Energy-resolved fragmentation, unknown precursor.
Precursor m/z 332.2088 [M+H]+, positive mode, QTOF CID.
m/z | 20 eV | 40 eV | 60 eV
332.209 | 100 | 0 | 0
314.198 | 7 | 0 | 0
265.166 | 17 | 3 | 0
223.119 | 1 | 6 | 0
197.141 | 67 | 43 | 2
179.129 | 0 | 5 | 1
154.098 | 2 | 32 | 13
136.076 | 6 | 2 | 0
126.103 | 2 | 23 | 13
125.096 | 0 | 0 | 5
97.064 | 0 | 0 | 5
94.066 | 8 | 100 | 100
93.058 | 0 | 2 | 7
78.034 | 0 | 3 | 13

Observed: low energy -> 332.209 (C17H26N5O2+) base peak; high energy -> 94.066 (C6H8N+) base peak.
Assign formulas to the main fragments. 265.166 C13H21N4O2+, 197.141 C9H17N4O+, 154.098 C7H12N3O+, 126.103 C6H12N3+, 94.066 C6H8N+, 78.034 C5H4N+
What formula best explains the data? C17H25N5O2
Please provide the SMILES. CCCc1n[nH]c(C2CN(C(=O)CC(C)n3cccc3)CCO2)n1
